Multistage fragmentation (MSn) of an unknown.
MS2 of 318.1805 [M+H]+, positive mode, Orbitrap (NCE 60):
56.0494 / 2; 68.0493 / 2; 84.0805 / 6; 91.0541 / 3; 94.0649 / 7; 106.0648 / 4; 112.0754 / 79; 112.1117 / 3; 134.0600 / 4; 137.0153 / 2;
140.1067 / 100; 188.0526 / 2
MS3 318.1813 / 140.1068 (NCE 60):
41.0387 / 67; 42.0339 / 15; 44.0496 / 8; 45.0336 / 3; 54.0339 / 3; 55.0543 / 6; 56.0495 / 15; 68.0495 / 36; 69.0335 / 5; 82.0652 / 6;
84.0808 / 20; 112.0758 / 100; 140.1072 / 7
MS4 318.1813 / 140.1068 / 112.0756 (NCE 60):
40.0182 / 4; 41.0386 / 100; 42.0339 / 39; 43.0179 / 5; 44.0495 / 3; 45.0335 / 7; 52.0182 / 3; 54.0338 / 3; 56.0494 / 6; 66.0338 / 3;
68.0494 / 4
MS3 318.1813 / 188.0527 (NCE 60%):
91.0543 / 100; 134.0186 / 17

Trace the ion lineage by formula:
C17H24N3O3+, minus C9H10N2O2 gives C8H14NO+, minus C2H4 gives C6H10NO+
1. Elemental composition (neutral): C17H23N3O3
2. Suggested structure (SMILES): CNC(=O)c1cccc(NC(=O)C2(N3CCOCC3)CCC2)c1
